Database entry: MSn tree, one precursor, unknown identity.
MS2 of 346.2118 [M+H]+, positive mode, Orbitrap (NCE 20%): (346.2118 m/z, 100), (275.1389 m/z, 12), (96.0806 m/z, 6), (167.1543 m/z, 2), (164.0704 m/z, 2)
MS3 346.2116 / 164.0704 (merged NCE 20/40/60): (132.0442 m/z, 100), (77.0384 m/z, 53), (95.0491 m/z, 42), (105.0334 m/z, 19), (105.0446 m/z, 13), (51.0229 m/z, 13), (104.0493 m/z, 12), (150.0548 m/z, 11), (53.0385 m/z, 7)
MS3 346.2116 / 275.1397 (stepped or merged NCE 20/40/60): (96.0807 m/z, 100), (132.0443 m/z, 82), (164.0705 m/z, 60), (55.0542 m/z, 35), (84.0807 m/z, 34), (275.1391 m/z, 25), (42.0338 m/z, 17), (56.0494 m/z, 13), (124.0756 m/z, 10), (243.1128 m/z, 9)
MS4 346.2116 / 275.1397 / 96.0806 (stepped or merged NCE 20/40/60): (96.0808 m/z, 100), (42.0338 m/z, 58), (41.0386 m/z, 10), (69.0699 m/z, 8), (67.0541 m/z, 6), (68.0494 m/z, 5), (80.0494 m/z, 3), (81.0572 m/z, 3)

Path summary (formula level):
C19H28N3O3+, minus C10H18N2O gives C9H10NO2+
C19H28N3O3+, minus C4H9N gives C15H19N2O3+, minus C9H9NO3 gives C6H10N+
What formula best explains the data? C19H27N3O3. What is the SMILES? COC(=O)c1ccccc1NC(=O)CN1CCC(N2CCCC2)CC1.
